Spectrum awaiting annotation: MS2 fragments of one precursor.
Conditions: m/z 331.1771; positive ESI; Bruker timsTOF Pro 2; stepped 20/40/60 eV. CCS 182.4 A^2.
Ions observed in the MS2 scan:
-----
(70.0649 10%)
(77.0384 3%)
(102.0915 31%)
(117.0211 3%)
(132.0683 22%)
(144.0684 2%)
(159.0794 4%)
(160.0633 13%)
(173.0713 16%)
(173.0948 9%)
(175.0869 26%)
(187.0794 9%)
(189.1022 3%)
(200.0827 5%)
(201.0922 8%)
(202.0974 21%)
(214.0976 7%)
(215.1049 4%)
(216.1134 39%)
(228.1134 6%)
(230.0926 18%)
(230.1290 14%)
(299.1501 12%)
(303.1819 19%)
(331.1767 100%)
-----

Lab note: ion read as [M+H]+, so M = 331.1771 - 1.0073 = 330.1698 Da.
Mass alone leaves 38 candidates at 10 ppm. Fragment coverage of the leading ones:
C17H22N4O3 +1.9 ppm, 97%
C11H23N8O2P +5.0 ppm, 82%
C10H19FN10O2 +6.6 ppm, 86%
Fragment-based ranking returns C17H22N4O3; error = +1.9 ppm, RDBE = 9.
Interpreting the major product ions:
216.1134 C12H14N3O+, loss of C5H9NO2
202.0974 C11H12N3O+, loss of C6H11NO2
175.0869 C10H11N2O+, loss of C7H12N2O2
132.0683 C8H8N2+, loss of C9H15N2O3
102.0915 C5H12NO+, loss of C12H11N3O2
Result: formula C17H22N4O3, SMILES n1c(C)c(N2CCN(CCOC)C(=O)C2)nc2ccc(OC)cc12
